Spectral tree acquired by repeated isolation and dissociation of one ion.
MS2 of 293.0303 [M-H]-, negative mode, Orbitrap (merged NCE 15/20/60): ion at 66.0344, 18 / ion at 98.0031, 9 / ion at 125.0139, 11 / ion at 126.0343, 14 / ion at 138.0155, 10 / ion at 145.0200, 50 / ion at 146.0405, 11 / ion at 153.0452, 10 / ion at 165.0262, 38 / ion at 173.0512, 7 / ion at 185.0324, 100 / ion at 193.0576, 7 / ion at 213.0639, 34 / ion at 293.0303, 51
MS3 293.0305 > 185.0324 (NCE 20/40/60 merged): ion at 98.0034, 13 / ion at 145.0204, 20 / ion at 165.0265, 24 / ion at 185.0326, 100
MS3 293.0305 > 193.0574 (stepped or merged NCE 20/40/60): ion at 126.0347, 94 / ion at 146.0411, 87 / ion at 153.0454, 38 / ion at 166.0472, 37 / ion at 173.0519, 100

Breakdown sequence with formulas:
C11H9ClF3N2O2- -(C3H5ClO2)-> C8H4F3N2-
C11H9ClF3N2O2- -(CH2ClFO2)-> C10H7F2N2-
Chemical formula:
C11H10ClF3N2O2
Translate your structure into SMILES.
O=C(O)C1CCCN1c1ncc(C(F)(F)F)cc1Cl
